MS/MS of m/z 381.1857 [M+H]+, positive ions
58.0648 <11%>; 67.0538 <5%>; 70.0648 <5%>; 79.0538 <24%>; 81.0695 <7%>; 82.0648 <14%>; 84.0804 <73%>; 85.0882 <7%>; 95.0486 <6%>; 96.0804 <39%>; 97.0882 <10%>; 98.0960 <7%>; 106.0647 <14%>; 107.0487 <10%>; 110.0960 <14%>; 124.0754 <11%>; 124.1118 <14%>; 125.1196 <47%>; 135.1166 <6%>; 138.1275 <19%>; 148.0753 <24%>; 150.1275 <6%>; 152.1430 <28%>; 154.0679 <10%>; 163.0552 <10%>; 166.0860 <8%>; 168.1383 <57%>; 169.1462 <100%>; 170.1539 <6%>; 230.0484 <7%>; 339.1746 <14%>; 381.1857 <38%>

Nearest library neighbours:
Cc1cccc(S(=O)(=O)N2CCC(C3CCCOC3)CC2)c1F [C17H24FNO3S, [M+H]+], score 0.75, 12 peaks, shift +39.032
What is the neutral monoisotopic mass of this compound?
380.1770
What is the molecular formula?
C19H28N2O4S
For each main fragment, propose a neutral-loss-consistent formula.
169.1462 C10H19NO+; 168.1383 C10H18NO+; 84.0804 C5H10N+
Suggested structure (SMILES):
CC(=O)Nc1cc(S(=O)(=O)N2CCCC(CC3CCOC3)C2)ccc1C
MS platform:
Orbitrap ID-X
Collision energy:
NCE 20/30/60 merged
